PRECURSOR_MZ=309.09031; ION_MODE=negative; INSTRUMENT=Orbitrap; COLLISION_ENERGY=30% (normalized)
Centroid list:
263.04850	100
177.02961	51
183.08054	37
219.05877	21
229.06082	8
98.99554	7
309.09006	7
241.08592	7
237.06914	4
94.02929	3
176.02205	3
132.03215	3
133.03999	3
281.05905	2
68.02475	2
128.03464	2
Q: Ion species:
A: [M-H]-
Q: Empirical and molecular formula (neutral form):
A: C14H18N2O4S
Q: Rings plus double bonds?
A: 7
Q: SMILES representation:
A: CCOC(=O)CNC(=O)c1ccnc(OC2CCSC2)c1
